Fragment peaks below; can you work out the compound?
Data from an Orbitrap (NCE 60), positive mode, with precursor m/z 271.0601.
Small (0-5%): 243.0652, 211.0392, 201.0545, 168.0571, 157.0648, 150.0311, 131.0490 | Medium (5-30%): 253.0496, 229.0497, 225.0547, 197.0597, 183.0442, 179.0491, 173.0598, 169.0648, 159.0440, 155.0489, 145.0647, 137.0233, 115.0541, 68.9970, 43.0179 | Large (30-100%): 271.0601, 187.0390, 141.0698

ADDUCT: [M]+
FORMULA: C15H11O5+
CLASS: Phenylpropanoids and polyketides / Flavonoids
NAME: Luteolinidin
SMILES: Oc1cc(O)c2ccc(-c3ccc(O)c(O)c3)[o+]c2c1
REPORTED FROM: Themeda triandra, Sinningia cardinalis, Imperata cylindrica and 3 more
